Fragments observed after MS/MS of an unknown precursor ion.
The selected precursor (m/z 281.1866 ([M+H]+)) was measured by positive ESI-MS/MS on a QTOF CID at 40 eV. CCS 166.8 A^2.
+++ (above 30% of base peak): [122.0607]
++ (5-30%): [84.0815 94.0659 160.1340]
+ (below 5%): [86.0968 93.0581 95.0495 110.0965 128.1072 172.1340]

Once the [M+H]+ adduct is accounted for, M = 281.1866 - 1.0073 = 280.1793 Da.
13 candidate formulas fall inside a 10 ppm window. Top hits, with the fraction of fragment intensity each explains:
C12H25FN2O4 -1.8 ppm, 14%
C15H24N2O3 +2.3 ppm, 96%
C9H25N6O2P +5.9 ppm, 32%
C13H21FN6 -6.6 ppm, 25%
Most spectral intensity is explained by C15H24N2O3; it sits at +2.3 ppm with RDBE 5.
Fragments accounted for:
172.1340 C9H18NO2+, loss of C6H7NO
160.1340 C8H18NO2+, loss of C7H7NO
128.1072 C7H14NO+, loss of C8H11NO2
122.0607 C7H8NO+, loss of C8H17NO2
94.0659 C6H8N+, loss of C9H17NO3
84.0815 C5H10N+, loss of C10H15NO3
Result: 2-{[6-(methoxymethyl)-2,2-dimethylmorpholin-4-yl]methyl}-6-methylpyridin-3-ol | C15H24N2O3 | COCC1CN(Cc2nc(C)ccc2O)CC(C)(C)O1
A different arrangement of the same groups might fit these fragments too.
